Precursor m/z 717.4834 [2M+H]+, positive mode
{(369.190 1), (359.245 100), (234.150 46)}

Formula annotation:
C20H30N4O2
functional_groups:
tertiary amine, benzene ring, morpholine
Structure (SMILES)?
CC(C)c1nnc(CN2CC(COc3ccccc3)OC(C)(C)C2)n1C
Instrument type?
Bruker timsTOF Pro 2
Which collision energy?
stepped 20/40/60 eV
CCS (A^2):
264.5
